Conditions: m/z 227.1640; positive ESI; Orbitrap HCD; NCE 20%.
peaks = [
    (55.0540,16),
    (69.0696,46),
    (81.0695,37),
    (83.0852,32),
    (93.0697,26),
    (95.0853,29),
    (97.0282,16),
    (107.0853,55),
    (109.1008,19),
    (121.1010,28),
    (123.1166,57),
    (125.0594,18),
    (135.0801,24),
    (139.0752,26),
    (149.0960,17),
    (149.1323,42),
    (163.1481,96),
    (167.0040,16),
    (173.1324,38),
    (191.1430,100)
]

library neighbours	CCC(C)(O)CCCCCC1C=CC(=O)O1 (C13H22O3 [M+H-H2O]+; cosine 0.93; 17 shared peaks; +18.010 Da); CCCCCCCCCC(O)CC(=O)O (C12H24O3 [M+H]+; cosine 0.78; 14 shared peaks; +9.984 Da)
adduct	[M+H]+
formula	C13H22O3
fragments	191.1430 C13H19O+, 163.1481 C12H19+, 123.1166 C9H15+, 107.0853 C8H11+, 69.0696 C5H9+
name	(2S)-2-[(6S)-7-hydroxy-6-methyloctyl]-2H-furan-5-one
smiles	CC(O)C(C)CCCCCC1C=CC(=O)O1
reported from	Streptomyces albidoflavus, Streptomyces koyangensis, Streptomyces coelicolor
